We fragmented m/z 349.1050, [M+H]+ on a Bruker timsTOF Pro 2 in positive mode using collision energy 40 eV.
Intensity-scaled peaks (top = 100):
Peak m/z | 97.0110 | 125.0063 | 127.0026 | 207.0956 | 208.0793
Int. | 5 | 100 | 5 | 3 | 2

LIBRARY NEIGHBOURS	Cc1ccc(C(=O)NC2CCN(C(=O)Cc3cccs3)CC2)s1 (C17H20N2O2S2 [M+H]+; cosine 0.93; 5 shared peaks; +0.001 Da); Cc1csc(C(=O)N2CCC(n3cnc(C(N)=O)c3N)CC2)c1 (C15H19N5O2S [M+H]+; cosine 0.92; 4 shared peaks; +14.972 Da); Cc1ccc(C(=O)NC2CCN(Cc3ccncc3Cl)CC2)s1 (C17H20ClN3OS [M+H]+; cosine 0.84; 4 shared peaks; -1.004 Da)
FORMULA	C17H20N2O2S2
PRECURSOR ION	C17H21N2O2S2+
SMILES	Cc1cscc1C(=O)NCC(NC(=O)c1cscc1C)C1CC1
